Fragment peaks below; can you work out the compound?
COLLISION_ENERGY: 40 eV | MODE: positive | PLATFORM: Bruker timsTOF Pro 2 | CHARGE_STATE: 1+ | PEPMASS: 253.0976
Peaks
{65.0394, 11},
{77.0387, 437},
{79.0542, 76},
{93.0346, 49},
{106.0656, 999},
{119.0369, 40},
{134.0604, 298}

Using [M+H]+, the arithmetic 253.0976 - 1.0073 gives 252.0903 Da for M.
Elemental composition C15H12N2O2 (+1.8 ppm, RDBE 11), picked from 19 formulas within 10 ppm.
Here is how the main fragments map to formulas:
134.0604 C8H8NO+, loss of C7H5NO
119.0369 C7H5NO+, loss of C8H8NO
106.0656 C7H8N+, loss of C8H5NO2
93.0346 C6H5O+, loss of C9H8N2O
79.0542 C6H7+, loss of C9H6N2O2
77.0387 C6H5+, loss of C9H8N2O2; phenyl
Product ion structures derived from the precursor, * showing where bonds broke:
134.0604 *C(=O)N(C)c1ccccc1
119.0369 *Oc1ccc(C#N)cc1
106.0656 *N(C)c1ccccc1
93.0346 *Oc1ccc(*)cc1
Solution: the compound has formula C15H12N2O2 and SMILES C(=O)(Oc1ccc(C#N)cc1)N(C)c1ccccc1.
Isomers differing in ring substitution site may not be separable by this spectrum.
